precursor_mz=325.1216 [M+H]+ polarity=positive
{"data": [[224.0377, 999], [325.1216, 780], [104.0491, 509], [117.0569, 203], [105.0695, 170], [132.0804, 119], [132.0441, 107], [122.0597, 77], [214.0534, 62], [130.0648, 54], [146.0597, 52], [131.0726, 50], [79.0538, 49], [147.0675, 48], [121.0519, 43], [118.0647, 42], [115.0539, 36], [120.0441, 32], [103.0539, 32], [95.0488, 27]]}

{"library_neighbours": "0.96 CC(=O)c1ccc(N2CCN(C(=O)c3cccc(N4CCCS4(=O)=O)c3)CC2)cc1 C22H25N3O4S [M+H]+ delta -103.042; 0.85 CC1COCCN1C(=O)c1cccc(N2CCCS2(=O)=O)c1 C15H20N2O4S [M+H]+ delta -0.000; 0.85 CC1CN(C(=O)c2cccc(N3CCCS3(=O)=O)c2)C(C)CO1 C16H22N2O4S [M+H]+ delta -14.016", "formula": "C15H20N2O4S", "smiles": "CC1CN(C(=O)c2cccc(N3CCCS3(=O)=O)c2)CCO1", "instrument": "Orbitrap ID-X", "collision_energy": "stepped or merged NCE 15/20/30/60"}
